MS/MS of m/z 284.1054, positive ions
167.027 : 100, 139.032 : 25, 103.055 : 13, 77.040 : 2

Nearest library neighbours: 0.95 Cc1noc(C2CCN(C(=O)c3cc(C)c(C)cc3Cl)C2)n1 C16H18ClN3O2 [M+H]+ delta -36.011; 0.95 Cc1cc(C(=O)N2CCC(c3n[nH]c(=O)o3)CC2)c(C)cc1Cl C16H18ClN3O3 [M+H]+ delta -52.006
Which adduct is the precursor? [M+H]+
Formulas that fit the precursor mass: C14H18ClNO3 (+2.1 ppm), C10H16F3N3OS (+5.3 ppm), C8H13N9OS (+6.2 ppm), C12H15ClFN5 (-6.6 ppm), C9H15F6NO2 (-9.1 ppm); 30 CHNOPSFCl formulas within 10 ppm
MolecularFormula: C14H18ClNO3
Note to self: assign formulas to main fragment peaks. 167.027 C9H8ClO+; 139.032 C8H8Cl+; 103.055 C8H7+
Fragment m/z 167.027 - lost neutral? C5H11NO2
How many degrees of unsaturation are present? 6
Annotated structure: Cc1cc(Cl)c(C(=O)NC(C)C(C)C(=O)O)cc1C
MS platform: Bruker timsTOF Pro 2
Which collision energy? 40 eV
CCS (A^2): 162.5
